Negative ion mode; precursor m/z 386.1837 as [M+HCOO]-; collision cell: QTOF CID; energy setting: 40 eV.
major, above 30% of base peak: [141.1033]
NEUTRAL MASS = 341.1852
FORMULA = C18H23N5O2
SMILES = NC(=O)CC1CCN(C(=O)NCc2cccc(-n3cccn3)c2)CC1
